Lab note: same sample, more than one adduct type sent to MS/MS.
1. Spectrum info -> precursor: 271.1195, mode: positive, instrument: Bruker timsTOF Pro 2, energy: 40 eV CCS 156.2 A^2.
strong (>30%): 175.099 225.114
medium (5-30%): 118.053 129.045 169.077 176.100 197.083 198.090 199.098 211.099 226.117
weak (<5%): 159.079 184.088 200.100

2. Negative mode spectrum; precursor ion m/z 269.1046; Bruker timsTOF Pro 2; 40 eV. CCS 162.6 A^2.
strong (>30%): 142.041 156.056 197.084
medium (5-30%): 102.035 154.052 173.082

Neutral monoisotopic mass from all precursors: 270.1122 from 271.1195 as [M+H]+, 270.1119 from 269.1046 as [M-H]-.
- Provide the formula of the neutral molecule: C14H14N4O2
- Fragment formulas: from the [M+H]+ precursor, 225.114 C13H13N4+; 211.099 C12H11N4+; 199.098 C11H11N4+; 197.083 C11H9N4+
- Structure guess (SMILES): Cc1nc2c3ccccc3nc(CCCC(=O)O)n2n1
